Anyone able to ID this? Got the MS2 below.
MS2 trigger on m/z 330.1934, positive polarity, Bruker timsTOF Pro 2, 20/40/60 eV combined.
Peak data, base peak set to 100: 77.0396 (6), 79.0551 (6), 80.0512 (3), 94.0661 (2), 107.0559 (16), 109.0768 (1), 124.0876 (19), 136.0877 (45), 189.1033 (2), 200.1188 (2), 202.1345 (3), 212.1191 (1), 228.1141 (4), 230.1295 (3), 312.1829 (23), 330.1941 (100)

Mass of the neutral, [M+H]+ basis: 330.1934 - 1.0073 = 329.1861 Da
Within 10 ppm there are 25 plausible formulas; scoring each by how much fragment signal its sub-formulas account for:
C14H24FN5O3 -0.6 ppm, 88%
C15H28N3O3P -2.1 ppm, 77%
C17H23N5O2 +2.9 ppm, 100%
C14H27N5O2S -7.4 ppm, 88%
C12H21F2N9 -8.1 ppm, 81%
Fragment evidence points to C17H23N5O2; deviation +2.9 ppm, 9 rings plus double bonds.
Subformula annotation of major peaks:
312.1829 C17H22N5O+, loss of water (H2O)
202.1345 C12H16N3+, loss of C5H8N2O2
136.0877 C7H10N3+, loss of C10H14N2O2
124.0876 C6H10N3+, loss of C11H14N2O2
80.0512 C5H6N+, loss of C12H18N4O2
79.0551 C6H7+, loss of C11H17N5O2
77.0396 C6H5+, loss of C11H19N5O2
Fragment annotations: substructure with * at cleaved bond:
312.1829 *C1CC(c2nc(C3CC3)no2)CC1CNc1ncc(C)c(C)n1
202.1345 *C1CC(*)C(CNc2ncc(C)c(C)n2)C1
136.0877 *CNc1ncc(C)c(C)n1
124.0876 *Nc1ncc(C)c(C)n1
Formula C17H23N5O2 - structure Cc1cnc(NCC2CC(c3nc(C4CC4)no3)CC2O)nc1C.
